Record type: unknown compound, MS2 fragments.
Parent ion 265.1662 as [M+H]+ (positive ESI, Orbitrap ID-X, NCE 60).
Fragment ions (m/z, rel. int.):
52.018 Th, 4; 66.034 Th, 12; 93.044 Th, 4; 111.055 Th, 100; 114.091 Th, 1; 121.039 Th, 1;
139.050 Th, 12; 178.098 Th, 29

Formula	C13H20N4O2
Rdbe	6
Groups	amide; tertiary amine; morpholine
Smiles	C1CN(CCN(C)C(=O)c2cnc(C)cn2)CCO1
